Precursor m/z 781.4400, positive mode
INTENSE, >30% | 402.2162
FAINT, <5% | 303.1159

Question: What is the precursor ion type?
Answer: [2M+Na]+
Question: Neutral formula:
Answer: C23H29N3O2
Question: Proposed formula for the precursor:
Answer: C46H58N6NaO4+
Question: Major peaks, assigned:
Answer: 402.2162 C23H29N3NaO2+
Question: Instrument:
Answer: Bruker timsTOF Pro 2
Question: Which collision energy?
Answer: stepped 20/40/60 eV
Question: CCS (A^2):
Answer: 287.7
